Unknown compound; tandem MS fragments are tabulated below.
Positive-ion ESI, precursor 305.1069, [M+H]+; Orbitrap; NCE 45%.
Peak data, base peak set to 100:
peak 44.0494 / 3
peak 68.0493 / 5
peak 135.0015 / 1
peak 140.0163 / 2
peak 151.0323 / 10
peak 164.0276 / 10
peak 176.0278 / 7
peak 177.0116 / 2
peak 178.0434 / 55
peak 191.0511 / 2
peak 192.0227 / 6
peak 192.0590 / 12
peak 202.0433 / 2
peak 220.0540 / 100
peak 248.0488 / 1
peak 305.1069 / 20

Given [M+H]+, one obtains M = 305.1069 - 1.0073 = 304.0996 Da.
At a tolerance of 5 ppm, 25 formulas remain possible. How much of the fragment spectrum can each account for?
C14H16N4O2S +0.7 ppm, 100%
C9H19F2N2O5P -1.1 ppm, 98%
C13H18ClFN2O3 +2.1 ppm, 98%
Parsimony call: C14H16N4O2S (+0.7 ppm, RDBE 9) beats C9H19F2N2O5P, which covers the fragments equally but needs more heteroatom kinds.
Interpreting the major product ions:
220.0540 C10H10N3OS+, loss of C4H7NO
192.0590 C9H10N3S+, loss of C5H7NO2
192.0227 C8H6N3OS+, loss of C6H11NO
178.0434 C8H8N3S+, loss of C6H9NO2
176.0278 C8H6N3S+, loss of C6H11NO2
164.0276 C7H6N3S+, loss of C7H11NO2
68.0493 C4H6N+, loss of C10H11N3O2S
Hit: N-cyclopropyl-4-{thieno[2,3-d]pyrimidin-4-yl}morpholine-2-carboxamide, C14H16N4O2S, O=C(NC1CC1)C1CN(c2ncnc3sccc23)CCO1
